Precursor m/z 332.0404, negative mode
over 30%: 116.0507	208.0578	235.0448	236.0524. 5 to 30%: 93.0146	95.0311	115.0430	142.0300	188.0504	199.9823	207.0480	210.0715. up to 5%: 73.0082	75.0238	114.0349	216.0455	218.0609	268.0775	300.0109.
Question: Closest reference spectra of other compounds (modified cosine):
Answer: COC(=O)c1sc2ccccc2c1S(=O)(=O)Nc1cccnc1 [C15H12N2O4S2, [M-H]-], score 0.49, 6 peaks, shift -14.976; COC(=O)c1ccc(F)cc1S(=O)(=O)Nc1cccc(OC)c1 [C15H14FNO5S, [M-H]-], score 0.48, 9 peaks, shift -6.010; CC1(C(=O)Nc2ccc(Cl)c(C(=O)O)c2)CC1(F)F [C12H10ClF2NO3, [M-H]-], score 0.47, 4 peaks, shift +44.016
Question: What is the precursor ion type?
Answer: [M-H]-
Question: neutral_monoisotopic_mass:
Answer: 333.0471
Question: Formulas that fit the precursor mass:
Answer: C16H12FNO4S (+1.7 ppm), C10H15Cl2F2N3O3 (+5.5 ppm), C9H13ClN7O3P (-8.8 ppm); 88 CHNOPSFCl formulas within 10 ppm
Question: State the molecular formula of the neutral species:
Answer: C16H12FNO4S
Question: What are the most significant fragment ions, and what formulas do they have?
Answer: 116.0507 C8H6N-, 115.0430 C8H5N-, 95.0311 C6H4F-
Question: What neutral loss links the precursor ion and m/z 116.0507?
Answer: C8H5FO4S
Question: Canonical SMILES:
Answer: C#Cc1cccc(NS(=O)(=O)c2cc(F)ccc2C(=O)OC)c1
Question: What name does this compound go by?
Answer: methyl 2-[(3-ethynylphenyl)sulfamoyl]-4-fluorobenzoate
Question: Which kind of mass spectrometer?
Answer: Bruker timsTOF Pro 2
Question: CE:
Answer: 40 eV
Question: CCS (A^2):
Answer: 169.7
